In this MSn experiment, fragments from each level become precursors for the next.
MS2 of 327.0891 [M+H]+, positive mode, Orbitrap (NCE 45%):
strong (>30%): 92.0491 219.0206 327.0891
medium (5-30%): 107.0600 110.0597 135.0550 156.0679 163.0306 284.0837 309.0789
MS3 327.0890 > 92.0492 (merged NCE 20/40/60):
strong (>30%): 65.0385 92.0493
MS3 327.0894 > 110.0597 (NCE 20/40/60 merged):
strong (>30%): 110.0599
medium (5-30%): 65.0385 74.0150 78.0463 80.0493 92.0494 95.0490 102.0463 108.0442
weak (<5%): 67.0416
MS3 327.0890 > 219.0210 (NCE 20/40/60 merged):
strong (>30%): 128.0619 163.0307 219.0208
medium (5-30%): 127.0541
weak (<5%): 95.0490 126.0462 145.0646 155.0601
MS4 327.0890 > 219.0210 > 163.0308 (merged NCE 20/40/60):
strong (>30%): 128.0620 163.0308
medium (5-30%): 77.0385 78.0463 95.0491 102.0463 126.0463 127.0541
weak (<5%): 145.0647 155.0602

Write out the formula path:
C18H16ClN2O2+ -(C12H10ClNO2)-> C6H6N+
C18H16ClN2O2+ -(C6H8N2)-> C12H8ClO2+ -(C2O2)-> C10H8Cl+
Formula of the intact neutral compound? C18H15ClN2O2. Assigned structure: Cc1ccc(-c2ccc(C(=O)NCc3cccnc3)o2)cc1Cl.
